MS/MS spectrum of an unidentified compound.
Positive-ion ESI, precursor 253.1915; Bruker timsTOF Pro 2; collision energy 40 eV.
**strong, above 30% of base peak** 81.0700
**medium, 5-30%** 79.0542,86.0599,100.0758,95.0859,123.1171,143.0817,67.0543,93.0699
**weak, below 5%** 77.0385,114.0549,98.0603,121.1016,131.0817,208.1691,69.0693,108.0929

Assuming [M+H]+, what neutral mass results? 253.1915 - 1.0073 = 252.1842 Da.
5 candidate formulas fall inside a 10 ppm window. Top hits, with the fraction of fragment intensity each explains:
C7H24N8S -1.0 ppm, 0%
C14H24N2O2 +1.8 ppm, 99%
C11H25FN2O3 -2.8 ppm, 0%
C9H25ClN6 +5.2 ppm, 0%
C7H21FN8O +7.9 ppm, 19%
C7H21FN8O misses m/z 123.1171; C14H24N2O2 gets it as C9H15+.
Looks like C14H24N2O2 is the answer: fragments fit, +1.8 ppm, RDBE 4.
Identify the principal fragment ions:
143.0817 C6H11N2O2+, loss of C8H14
123.1171 C9H15+, loss of C5H10N2O2
100.0758 C5H10NO+, loss of C9H15NO; methylene-morpholinium
95.0859 C7H11+, loss of C7H14N2O2
86.0599 C4H8NO+, loss of C10H17NO
81.0700 C6H9+, loss of C8H16N2O2
79.0542 C6H7+, loss of C8H18N2O2
Fragment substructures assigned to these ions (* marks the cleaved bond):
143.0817 *CN1CCOC(C(N)=O)C1
123.1171 *CC1C(C)=CCCC1C
100.0758 *CN1CCOC(*)C1
86.0599 *C1CN(*)CCO1
Annotation: CC1=CCCC(C)C1CN1CCOC(C(N)=O)C1, C14H24N2O2
